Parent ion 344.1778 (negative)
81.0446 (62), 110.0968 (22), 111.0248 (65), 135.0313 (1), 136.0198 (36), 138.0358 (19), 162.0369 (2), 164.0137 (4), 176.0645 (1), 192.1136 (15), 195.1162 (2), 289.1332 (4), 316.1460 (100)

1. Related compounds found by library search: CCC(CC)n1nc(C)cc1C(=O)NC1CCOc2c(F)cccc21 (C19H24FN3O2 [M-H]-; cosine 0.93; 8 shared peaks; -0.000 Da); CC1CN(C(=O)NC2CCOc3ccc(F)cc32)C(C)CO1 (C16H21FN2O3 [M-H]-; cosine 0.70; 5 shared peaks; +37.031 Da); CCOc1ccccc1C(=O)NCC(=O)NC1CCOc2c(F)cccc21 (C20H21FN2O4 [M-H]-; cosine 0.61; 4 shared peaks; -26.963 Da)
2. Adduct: [M-H]-
3. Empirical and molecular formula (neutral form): C19H24FN3O2
4. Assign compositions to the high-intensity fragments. 316.1460 C17H19FN3O2-, 192.1136 C10H14N3O-, 138.0358 C7H5FNO-, 111.0248 C6H4FO-, 81.0446 C4H5N2-
5. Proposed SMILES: CCC(CC)n1nc(C)cc1C(=O)NC1CCOc2ccc(F)cc21
6. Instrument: Bruker timsTOF Pro 2
7. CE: 40 eV
8. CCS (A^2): 208.8
